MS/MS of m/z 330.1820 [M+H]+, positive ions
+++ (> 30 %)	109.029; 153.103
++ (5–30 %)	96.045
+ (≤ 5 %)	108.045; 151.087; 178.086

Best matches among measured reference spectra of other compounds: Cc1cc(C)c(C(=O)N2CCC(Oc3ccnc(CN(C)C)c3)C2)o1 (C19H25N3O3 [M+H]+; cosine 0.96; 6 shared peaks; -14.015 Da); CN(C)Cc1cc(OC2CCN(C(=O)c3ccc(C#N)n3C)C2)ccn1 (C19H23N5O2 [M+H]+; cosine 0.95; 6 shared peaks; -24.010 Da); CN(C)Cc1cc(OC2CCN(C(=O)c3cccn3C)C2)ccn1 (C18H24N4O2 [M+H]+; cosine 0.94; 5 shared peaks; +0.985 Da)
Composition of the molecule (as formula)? C18H23N3O3
Any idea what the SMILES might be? N1(C(=O)c2occc2C)CCC(Oc2ccnc(CN(C)C)c2)C1
Name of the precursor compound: dimethyl[(4-{[1-(3-methylfuran-2-carbonyl)pyrrolidin-3-yl]oxy}pyridin-2-yl)methyl]amine
Instrument: Bruker timsTOF Pro 2
Energy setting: 40 eV
CCS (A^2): 169.7
